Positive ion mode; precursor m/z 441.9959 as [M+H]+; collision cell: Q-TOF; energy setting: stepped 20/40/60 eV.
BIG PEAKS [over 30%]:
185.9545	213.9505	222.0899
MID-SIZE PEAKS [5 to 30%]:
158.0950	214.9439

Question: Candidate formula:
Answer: C17H14BrClFN3O3
Question: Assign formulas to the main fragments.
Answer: 185.9545 C6H5BrNO+
Question: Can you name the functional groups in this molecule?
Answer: amide, lactam, benzene ring, pyridine, aryl fluoride, aryl chloride, aryl bromide
Question: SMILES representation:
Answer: O=C(Cn1cc(Br)ccc1=O)NC1CC(=O)N(c2ccc(Cl)c(F)c2)C1
Question: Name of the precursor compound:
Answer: 2-(5-bromo-2-oxo-1,2-dihydropyridin-1-yl)-N-[1-(4-chloro-3-fluorophenyl)-5-oxopyrrolidin-3-yl]acetamide
